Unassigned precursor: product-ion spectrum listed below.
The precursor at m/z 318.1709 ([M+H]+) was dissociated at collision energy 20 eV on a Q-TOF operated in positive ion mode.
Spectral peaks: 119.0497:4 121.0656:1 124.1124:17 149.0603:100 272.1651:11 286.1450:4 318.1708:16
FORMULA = C18H23NO4
SMILES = COCc1cccc(C(=O)N2C(C(=O)O)CC3CCCCC32)c1
